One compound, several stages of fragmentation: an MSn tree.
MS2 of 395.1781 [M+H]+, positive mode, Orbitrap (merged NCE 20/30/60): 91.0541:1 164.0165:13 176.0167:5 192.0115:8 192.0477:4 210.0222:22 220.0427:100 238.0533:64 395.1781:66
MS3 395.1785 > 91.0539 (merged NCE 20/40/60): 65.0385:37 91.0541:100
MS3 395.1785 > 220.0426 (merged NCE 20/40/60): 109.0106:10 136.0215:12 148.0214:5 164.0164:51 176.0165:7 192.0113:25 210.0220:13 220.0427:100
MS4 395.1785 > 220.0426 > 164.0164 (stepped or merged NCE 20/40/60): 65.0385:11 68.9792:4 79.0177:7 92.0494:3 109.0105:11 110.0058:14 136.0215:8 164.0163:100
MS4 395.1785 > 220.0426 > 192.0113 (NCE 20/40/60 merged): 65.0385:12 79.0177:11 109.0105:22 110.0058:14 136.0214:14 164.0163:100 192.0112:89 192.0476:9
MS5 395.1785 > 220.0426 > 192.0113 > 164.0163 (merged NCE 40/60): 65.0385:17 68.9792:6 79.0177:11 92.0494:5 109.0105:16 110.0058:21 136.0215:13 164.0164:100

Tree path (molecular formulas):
C23H27N2O2S+ -(C16H20N2O2S)-> C7H7+
C23H27N2O2S+ -(C12H17N)-> C11H10NO2S+ -(C3H4O)-> C8H6NOS+
C23H27N2O2S+ -(C12H17N)-> C11H10NO2S+ -(C2H4)-> C9H6NO2S+ -(CO)-> C8H6NOS+
Formula: C23H26N2O2S
Smiles: C(c1ccccc1)C1CCN(C(=O)c2c(C)sc3ccn(CC)c(=O)c23)CC1
Name: 3-(4-BENZYLPIPERIDINE-1-CARBONYL)-5-ETHYL-2-METHYL-4H,5H-THIENO[3,2-C]PYRIDIN-4-ONE
